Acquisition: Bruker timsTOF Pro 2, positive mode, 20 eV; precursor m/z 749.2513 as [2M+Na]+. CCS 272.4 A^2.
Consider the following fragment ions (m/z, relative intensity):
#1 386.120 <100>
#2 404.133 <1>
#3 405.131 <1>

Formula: C17H16F3N5O
Fragments: 386.120 C17H16F3N5NaO+
Rdbe: 11
